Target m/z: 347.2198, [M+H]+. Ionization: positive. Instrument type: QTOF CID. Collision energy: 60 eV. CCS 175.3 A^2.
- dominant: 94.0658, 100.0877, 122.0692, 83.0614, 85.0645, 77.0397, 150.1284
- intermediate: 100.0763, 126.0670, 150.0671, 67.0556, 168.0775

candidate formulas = C16H30F4O3 (-1.7 ppm), C17H26N6O2 (+2.3 ppm), C22H28F2O (+4.9 ppm), C17H28F6 (+8.7 ppm); 28 CHNOPSFCl formulas within 10 ppm
formula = C17H26N6O2
precursor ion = C17H27N6O2+
rdbe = 8
smiles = CC(=O)N(C)CCc1noc(C2CCc3nnn(CC(C)C)c3C2)n1
